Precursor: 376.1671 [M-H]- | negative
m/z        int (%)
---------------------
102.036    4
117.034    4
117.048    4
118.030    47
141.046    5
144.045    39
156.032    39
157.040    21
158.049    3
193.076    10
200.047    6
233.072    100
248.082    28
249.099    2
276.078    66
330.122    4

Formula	C22H23N3O3
Precursor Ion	C22H22N3O3-
Name	N-[3-(2-methoxyphenyl)-1-phenyl-1H-pyrazol-5-yl]oxane-4-carboxamide
Smiles	c1ccccc1-n1nc(-c2ccccc2OC)cc1NC(=O)C1CCOCC1
Instrument	Bruker timsTOF Pro 2
Collision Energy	60 eV
Ccs	199.7
